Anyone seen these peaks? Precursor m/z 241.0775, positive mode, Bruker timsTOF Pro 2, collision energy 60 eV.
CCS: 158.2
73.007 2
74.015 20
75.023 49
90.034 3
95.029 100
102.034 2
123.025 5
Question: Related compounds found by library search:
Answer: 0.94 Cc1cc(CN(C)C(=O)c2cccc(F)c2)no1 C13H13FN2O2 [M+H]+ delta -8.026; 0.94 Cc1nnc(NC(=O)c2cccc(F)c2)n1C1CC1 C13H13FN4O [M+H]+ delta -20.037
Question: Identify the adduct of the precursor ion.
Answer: [M+H]+
Question: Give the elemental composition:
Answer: C14H9FN2O
Question: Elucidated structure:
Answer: N#Cc1cccc(NC(=O)c2cccc(F)c2)c1
Question: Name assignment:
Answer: N-(3-cyanophenyl)-3-fluorobenzamide
